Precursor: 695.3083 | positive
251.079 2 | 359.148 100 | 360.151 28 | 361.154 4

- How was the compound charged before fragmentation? [2M+Na]+
- Neutral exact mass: 336.1586
- Empirical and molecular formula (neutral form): C19H20N4O2
- Composition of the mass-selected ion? C38H40N8NaO4+
- Which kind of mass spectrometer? Bruker timsTOF Pro 2
- Energy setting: 40 eV
- Collision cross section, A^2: 252.3
